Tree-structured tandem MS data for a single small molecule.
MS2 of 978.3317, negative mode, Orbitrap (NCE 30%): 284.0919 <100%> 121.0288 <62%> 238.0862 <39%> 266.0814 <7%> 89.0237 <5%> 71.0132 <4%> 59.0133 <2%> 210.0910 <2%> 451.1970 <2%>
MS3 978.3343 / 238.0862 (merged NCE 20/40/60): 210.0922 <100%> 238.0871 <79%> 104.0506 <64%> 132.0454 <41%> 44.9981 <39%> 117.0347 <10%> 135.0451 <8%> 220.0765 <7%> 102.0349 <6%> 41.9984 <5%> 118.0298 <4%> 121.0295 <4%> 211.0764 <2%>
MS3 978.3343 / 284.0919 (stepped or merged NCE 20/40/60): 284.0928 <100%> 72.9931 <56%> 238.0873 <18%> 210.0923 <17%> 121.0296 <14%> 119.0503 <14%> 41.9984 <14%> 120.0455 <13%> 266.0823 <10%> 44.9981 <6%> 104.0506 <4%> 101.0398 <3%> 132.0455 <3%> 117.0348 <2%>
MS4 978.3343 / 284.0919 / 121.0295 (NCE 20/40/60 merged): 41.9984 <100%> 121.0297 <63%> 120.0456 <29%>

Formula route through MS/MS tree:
C50H57ClNO17-, minus C34H43ClO13 gives C16H14NO4-, minus C9H9NO2 gives C7H5O2-
- Which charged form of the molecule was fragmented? [M+Cl]-
- Predicted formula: C50H57NO17
- Predicted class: Lipids and lipid-like molecules > Prenol lipids
- Structure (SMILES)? CC(=O)OC12COC1CC(OC1OCC(O)C(O)C1O)C1(C)C(=O)C(O)C3=C(C)C(OC(=O)C(O)C(NC(=O)c4ccccc4)c4ccccc4)CC(O)(C(OC(=O)c4ccccc4)C21)C3(C)C
- Compound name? 10-Deacetyl-7-xylosyl Paclitaxel
- Which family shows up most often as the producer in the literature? Taxaceae
